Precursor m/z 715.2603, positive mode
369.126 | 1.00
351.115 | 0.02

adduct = [2M+Na]+
formula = C18H22N2O3S
precursor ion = C36H44N4NaO6S2+
instrument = Bruker timsTOF Pro 2
collision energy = 20/40/60 eV combined
ccs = 265.0
